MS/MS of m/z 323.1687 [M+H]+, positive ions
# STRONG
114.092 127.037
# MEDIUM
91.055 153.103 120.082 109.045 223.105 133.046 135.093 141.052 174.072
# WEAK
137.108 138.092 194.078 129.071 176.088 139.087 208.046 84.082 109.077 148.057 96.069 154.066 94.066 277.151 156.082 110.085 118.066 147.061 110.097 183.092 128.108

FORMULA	C16H20F2N4O
FRAGMENTS	141.052 C8H7F2+, 127.037 C7H5F2+, 114.092 C6H12NO+, 84.082 C5H10N+
RDBE	8
SMILES	OC1CCN(Cc2cn(CC(F)(F)c3ccccc3)nn2)CC1
NAME	1-{[1-(2,2-difluoro-2-phenylethyl)-1H-1,2,3-triazol-4-yl]methyl}piperidin-4-ol
INSTRUMENT	Bruker timsTOF Pro 2
COLLISION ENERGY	40 eV
CCS	179.0
